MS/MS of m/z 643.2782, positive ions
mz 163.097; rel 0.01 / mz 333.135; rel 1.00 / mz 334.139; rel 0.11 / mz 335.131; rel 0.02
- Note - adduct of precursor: [2M+Na]+
- Candidate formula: C16H23ClN2O2
- Identify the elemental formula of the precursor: C32H46Cl2N4NaO4+
- Ring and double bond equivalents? 6
- Which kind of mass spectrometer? Bruker timsTOF Pro 2
- Collision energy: stepped 20/40/60 eV
- CCS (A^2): 254.5
